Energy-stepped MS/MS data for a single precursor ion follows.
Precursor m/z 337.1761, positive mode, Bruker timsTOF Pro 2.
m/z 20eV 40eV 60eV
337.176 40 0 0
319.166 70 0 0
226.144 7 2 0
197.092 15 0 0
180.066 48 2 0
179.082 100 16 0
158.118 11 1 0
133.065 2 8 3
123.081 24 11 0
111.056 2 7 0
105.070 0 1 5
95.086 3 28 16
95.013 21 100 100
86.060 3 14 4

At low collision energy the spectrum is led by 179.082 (C9H11N2O2+); at high energy, 95.013 (C5H3O2+) takes over.
Precursor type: [M+H]+. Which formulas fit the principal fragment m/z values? 319.166 C17H23N2O4+, 197.092 C9H13N2O3+, 180.066 C9H10NO3+, 179.082 C9H11N2O2+, 158.118 C8H16NO2+, 123.081 C8H11O+, 95.086 C7H11+, 95.013 C5H3O2+. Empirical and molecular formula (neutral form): C17H24N2O5. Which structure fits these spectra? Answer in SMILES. O=C(CCCNC(=O)c1ccco1)NC1CCCCCC1C(=O)O.
